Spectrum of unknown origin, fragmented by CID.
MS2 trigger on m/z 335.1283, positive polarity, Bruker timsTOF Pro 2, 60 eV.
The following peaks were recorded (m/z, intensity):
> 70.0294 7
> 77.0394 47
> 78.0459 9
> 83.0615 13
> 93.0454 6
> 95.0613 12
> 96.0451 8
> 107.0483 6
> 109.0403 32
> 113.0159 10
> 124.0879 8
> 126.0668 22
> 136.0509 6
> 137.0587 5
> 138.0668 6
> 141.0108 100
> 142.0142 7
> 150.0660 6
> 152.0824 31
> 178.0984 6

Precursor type [M+H]+; M(neutral) = 335.1283 - 1.0073 = 334.1210 Da.
73 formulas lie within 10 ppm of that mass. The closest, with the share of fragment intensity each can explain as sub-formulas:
C14H18N6O2S -0.5 ppm, 100%
C11H16F2N6O4 +2.7 ppm, 100%
C13H22N2O6S +3.5 ppm, 100%
C16H19ClN4O2 +4.1 ppm, 100%
C15H19N4O3P +4.6 ppm, 100%
Fragment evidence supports C16H19ClN4O2 and C14H18N6O2S equally; accepted formula C16H19ClN4O2 at +4.1 ppm with RDBE 9.
Formulas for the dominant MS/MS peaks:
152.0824 C7H10N3O+, loss of C9H10ClNO
141.0108 C7H6ClO+, loss of C9H14N4O
126.0668 C5H8N3O+, loss of C11H12ClNO
109.0403 C5H5N2O+, loss of C11H15ClN2O
95.0613 C5H7N2+, loss of C11H13ClN2O2
83.0615 C4H7N2+, loss of C12H13ClN2O2
77.0394 C6H5+, loss of C10H15ClN4O2; phenyl
Portions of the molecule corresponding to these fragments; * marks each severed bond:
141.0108 *Cc1cc(O)cc(Cl)c1
126.0668 *N(*)c1nccc(OC)n1
109.0403 *c1nccc(OC)n1
95.0613 *CN1CCN(*)CC1
We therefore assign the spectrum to COc1ccnc(N2CCN(Cc3cc(O)cc(Cl)c3)CC2)n1, a compound of formula C16H19ClN4O2.
